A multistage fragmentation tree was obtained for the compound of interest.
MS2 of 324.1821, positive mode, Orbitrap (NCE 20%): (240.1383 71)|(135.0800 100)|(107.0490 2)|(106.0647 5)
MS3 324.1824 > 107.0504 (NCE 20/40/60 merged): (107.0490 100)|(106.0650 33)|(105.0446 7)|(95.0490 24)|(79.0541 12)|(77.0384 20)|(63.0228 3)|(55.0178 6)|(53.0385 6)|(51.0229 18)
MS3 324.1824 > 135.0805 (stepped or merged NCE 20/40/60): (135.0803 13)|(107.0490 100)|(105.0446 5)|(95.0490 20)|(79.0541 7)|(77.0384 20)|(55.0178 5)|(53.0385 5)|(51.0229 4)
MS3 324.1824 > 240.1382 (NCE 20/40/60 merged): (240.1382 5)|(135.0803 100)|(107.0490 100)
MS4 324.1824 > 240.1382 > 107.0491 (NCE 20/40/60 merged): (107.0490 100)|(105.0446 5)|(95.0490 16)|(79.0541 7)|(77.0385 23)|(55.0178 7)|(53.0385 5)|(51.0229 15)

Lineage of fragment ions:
C18H22N5O+ -(C9H11N5)-> C9H11O+
C18H22N5O+ -(C2H4N4)-> C16H18NO+ -(C9H11N)-> C7H7O+
- Name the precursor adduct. [M+H]+
- Proposed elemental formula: C18H21N5O
- Suggested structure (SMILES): CCOc1ccc(CNc2ccc(CNc3ncn[nH]3)cc2)cc1
